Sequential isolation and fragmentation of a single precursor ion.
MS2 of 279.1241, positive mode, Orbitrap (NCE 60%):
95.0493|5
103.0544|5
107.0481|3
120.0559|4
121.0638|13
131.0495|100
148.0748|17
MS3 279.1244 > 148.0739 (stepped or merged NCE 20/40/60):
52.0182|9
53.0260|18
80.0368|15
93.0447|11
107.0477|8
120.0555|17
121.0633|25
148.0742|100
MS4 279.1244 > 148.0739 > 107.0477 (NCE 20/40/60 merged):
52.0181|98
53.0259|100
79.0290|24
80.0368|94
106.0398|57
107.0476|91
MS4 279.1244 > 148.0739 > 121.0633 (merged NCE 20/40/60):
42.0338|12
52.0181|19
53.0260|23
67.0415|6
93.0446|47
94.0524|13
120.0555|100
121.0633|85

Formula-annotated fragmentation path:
C16H15N4O+ -(C9H7O)-> C7H8N4+ -(C2H3N)-> C5H5N3+
C16H15N4O+ -(C9H7O)-> C7H8N4+ -(CHN)-> C6H7N3+
Question: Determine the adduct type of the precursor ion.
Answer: [M+H]+
Question: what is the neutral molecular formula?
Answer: C16H14N4O
Question: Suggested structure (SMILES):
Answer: Cc1[nH]nc2ncc(NCc3ccc4occc4c3)cc12
